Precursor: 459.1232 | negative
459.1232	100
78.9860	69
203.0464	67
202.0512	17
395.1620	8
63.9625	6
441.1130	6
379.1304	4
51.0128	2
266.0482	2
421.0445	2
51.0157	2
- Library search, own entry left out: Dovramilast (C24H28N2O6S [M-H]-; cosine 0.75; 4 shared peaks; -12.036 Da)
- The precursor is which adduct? [M-H]-
- Formula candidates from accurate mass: C22H24N2O7S (+0.1 ppm), C18H27Cl2N6O2P (-1.2 ppm), C16H27Cl2F5N2O3 (-3.1 ppm), C13H29N6O6PS2 (-5.0 ppm); 172 CHNOPSFCl formulas within 5 ppm
- Anyone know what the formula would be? C22H24N2O7S
- Neutral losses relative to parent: H2O (water) to 441.1130
- Assign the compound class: Isoindoles and derivatives / Isoindolines
- Structure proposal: CCOc1cc(C(CS(C)(=O)=O)N2C(=O)c3cccc(NC(C)=O)c3C2=O)ccc1OC
- Which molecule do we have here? Apremilast
- Instrument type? Orbitrap ID-X
- Which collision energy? NCE 20%
